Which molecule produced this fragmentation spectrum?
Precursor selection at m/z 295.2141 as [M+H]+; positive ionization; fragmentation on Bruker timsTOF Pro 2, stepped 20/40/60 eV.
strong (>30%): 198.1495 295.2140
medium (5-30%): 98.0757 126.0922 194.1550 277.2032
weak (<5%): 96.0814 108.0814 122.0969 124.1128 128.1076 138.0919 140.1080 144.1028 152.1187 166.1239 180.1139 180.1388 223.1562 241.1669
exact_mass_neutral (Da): 294.2056
What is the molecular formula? C15H26N4O2
Substructures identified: alcohol, tertiary amine, piperidine
Structure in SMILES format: Cn1cnnc1CC1(O)CCCN(CCOC2CCC2)C1
